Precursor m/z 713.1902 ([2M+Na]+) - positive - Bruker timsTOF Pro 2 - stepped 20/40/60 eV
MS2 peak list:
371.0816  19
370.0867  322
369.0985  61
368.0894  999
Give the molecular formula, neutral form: C16H16ClN5O2
